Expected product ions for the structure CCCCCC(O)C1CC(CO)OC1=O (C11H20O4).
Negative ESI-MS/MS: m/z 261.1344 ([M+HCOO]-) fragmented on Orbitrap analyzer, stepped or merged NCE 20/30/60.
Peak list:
{44.998, 357} = CHO2-; {57.034, 61} = C3H5O-; {59.014, 72} = C2H3O2-; {97.066, 128} = C6H9O-; {101.024, 35} = C4H5O3-; {123.081, 77} = C8H11O-;
{125.097, 851} = C8H13O-; {141.092, 43} = C8H13O2-; {171.103, 22} = C9H15O3-; {187.097, 999} = C9H15O4-; {261.133, 523}
